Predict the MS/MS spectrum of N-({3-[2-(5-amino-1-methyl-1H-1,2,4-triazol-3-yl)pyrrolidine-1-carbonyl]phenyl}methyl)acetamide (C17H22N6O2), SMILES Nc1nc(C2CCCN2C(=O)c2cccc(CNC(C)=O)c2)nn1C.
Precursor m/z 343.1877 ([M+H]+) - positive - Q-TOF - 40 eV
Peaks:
peak_mz;I(rel);Annotation
95.0608;33;
106.0656;323;C7H8N+
107.0495;21;C7H7O+
119.0495;34;C8H7O+
134.0605;186;C8H8NO+
139.0984;27;C6H11N4+
148.0761;30;C9H10NO+
149.0823;25;C7H9N4+
151.0982;237;C7H11N4+
176.0711;1000;C10H10NO2+
284.1513;25;C15H18N5O+
CCS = 180.3
